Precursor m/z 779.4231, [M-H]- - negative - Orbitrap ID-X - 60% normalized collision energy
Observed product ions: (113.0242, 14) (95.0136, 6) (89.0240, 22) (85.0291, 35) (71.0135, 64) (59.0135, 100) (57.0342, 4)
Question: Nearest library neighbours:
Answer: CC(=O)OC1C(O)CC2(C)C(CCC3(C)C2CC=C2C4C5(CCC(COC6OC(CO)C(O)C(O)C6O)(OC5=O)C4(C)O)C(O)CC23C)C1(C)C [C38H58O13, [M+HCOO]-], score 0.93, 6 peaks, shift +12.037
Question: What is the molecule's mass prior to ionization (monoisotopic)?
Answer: 780.4296
Question: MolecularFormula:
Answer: C41H64O14
Question: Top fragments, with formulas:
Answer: 113.0242 C5H5O3-, 95.0136 C5H3O2-, 89.0240 C3H5O3-, 85.0291 C4H5O2-, 71.0135 C3H3O2-, 59.0135 C2H3O2-, 57.0342 C3H5O-
Question: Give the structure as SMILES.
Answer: CC1(C)CCC2(C(=O)O)CCC3(C)C(=CCC4C5(C)CCC(OC6OC(C(=O)O)C(OC7OCC(O)C(O)C7O)C(O)C6O)C(C)(C)C5CCC43C)C2C1O
